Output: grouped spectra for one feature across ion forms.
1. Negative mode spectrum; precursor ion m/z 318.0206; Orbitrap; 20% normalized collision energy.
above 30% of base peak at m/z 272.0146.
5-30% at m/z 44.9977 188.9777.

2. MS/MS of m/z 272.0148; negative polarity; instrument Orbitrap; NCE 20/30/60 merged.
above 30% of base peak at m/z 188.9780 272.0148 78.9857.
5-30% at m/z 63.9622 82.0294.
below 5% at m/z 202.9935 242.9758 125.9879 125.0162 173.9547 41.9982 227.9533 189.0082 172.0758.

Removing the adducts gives 273.0224 from 318.0206 as [M+HCOO]-; 273.0221 from 272.0148 as [M-H]-.
Question: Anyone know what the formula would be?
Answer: C11H12ClNO3S
Question: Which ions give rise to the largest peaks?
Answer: from the [M-H]- precursor, 242.9758 C9H6ClNO3S-, 188.9780 C7H6ClO2S-, 82.0294 C4H4NO-, 78.9857 CH3O2S-, 63.9622 O2S-
Question: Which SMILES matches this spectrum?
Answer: CS(=O)(=O)c1cc(C(=O)NC2CC2)ccc1Cl
